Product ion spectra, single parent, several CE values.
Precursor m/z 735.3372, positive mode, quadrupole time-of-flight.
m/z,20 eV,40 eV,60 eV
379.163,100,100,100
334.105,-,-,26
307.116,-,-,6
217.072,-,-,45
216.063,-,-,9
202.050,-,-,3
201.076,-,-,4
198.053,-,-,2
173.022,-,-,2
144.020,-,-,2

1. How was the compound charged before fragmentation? [2M+Na]+
2. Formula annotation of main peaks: 379.163 C20H24N2NaO4+; 334.105 C18H17NNaO4+
3. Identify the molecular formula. C20H24N2O4
4. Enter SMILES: COc1cccc(C(=O)N(C)C)c1OCC(=O)Nc1cccc(C)c1C
